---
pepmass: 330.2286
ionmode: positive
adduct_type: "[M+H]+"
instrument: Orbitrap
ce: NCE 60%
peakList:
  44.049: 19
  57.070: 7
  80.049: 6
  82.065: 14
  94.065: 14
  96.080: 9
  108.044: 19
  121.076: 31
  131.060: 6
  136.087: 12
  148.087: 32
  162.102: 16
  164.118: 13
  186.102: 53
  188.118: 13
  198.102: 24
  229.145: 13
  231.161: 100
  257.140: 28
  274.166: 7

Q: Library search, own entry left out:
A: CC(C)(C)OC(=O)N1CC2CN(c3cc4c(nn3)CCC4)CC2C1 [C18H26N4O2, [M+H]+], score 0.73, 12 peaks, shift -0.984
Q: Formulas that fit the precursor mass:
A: C18H27N5O (-0.7 ppm), C10H29ClFN9 (-1.6 ppm), C13H27F4N5 (+3.2 ppm), C15H28FN5O2 (-4.2 ppm); 6 CHNOPSFCl formulas within 5 ppm
Q: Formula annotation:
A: C18H27N5O
Q: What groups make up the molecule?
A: urea; pyrrolidine
Q: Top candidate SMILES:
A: CC(C)(C)NC(=O)N1CC2CN(c3ccc(C4CC4)nn3)CC2C1
